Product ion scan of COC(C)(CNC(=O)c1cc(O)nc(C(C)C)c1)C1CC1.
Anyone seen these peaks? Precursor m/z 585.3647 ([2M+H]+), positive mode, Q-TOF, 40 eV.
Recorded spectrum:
164.0713 15
181.0974 4
191.0822 11
193.0987 4
205.0972 2
261.1601 90
293.1861 100
CCS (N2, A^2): 260.7
